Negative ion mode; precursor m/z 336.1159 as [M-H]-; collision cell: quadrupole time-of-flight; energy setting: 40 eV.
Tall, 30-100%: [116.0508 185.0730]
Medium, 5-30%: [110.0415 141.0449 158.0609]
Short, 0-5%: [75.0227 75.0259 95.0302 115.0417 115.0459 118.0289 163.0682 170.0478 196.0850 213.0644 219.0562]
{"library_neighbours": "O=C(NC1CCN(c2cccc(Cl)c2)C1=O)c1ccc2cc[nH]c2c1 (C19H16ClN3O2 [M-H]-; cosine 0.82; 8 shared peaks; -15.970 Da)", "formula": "C19H16FN3O2", "fragments": "158.0609 C10H8NO-, 141.0449 C9H5N2-, 116.0508 C8H6N-, 115.0417 C8H5N-, 110.0415 C6H5FN-", "smiles": "O=C1C(NC(=O)c2cccc(CC#N)c2)CCN1c1ccccc1F", "name": "3-(cyanomethyl)-N-[1-(2-fluorophenyl)-2-oxopyrrolidin-3-yl]benzamide"}
